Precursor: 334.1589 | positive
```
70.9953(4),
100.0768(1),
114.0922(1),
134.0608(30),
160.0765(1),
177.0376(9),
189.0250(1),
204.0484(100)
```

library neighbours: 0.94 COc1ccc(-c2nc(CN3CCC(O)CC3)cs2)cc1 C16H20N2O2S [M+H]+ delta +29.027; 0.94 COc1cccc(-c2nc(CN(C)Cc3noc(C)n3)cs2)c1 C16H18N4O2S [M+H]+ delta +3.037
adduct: [M+H]+
candidate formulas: C17H23N3O2S (+1.6 ppm), C12H18F3N7O (-2.6 ppm), C14H21F6NO (-3.3 ppm), C14H25Cl2N5 (+8.8 ppm); 45 CHNOPSFCl formulas within 10 ppm
formula: C17H23N3O2S
fragments: 204.0484 C11H10NOS+
rdbe: 8
smiles: COc1ccc(-c2nc(CNCC3CN(C)CCO3)cs2)cc1
instrument: Bruker timsTOF Pro 2
collision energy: 40 eV
ccs: 175.6
